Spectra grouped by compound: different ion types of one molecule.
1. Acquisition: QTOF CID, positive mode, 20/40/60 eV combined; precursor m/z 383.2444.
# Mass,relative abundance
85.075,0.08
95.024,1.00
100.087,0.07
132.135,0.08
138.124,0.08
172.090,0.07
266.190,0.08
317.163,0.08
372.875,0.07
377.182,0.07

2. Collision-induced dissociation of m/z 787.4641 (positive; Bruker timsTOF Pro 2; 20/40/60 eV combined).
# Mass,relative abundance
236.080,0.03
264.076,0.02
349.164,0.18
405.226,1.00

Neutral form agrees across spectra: 382.2371 from 383.2444 as [M+H]+; 382.2374 from 787.4641 as [2M+Na]+.
- Which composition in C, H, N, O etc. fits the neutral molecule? C22H30N4O2
- Annotated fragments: from the [M+H]+ precursor, 95.024 C4H3N2O+
- Report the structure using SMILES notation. CC(C)(C)n1nccc1C(=O)NC(Cc1ccccc1)C(=O)N1CCCCC1
